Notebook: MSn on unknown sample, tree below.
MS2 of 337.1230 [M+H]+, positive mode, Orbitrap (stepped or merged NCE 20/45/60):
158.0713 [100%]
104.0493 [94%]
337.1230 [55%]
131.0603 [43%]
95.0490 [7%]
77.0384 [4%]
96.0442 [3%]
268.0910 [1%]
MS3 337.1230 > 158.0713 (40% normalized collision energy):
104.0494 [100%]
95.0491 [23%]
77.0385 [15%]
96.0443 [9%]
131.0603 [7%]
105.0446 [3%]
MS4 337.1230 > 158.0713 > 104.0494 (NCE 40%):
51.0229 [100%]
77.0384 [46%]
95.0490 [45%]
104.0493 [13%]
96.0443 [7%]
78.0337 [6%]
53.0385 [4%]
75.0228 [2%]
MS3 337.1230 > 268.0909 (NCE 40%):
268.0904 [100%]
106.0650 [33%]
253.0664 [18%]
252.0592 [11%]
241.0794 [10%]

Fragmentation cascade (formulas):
C17H17N6S+ -(C8H9N3S)-> C9H8N3+ -(C2H2N2)-> C7H6N+
C17H17N6S+ -(C2H3N3)-> C15H14N3S+
Formula	C17H16N6S
Smiles	CCc1cc2c(NCc3ccc(-n4cncn4)cc3)ncnc2s1
